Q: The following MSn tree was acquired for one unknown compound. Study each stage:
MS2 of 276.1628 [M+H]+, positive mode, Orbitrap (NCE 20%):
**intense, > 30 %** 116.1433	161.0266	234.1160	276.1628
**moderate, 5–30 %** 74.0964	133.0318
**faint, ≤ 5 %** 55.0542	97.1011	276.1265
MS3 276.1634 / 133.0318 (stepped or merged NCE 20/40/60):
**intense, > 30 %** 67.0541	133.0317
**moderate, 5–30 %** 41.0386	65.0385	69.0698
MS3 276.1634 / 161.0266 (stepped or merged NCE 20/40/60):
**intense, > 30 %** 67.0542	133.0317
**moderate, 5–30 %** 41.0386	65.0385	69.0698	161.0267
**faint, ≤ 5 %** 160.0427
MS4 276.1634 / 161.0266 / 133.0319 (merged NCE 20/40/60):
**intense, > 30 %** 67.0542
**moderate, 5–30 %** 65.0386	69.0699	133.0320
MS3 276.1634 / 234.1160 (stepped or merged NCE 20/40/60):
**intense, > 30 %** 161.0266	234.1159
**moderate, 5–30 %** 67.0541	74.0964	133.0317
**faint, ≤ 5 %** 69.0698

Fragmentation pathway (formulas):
C13H26NO3S+, minus C8H17NO gives C5H9O2S+
C13H26NO3S+, minus C7H17N gives C6H9O3S+, minus CO gives C5H9O2S+
C13H26NO3S+, minus C3H6 gives C10H20NO3S+
FORMULA	C13H25NO3S
SMILES	CC(C)CN(C(=O)C1CCS(=O)(=O)CC1)C(C)C
